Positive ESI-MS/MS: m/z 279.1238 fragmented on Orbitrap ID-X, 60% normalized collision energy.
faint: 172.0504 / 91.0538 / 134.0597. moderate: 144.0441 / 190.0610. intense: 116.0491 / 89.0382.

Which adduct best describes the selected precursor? [M+H]+
Monoisotopic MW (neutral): 278.1168
Give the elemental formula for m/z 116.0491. C8H6N+
How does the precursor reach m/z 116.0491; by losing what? C8H9N3O
Which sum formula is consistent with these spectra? C16H14N4O
Substructure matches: amide; benzene ring; pyridine; pyrazole
Predicted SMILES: O=C(NCc1ccccc1)c1cc(-c2ccncc2)n[nH]1
